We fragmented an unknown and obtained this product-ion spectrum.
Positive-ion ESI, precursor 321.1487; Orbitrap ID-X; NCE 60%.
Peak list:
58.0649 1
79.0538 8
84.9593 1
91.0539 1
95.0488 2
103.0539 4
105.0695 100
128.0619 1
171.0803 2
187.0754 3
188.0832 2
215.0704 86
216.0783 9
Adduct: [M+H]+
Formula: C21H20O3
Smiles: C1CCc2c1c1c(OCc3cccc(C)c3)cc(C)cc1oc2=O
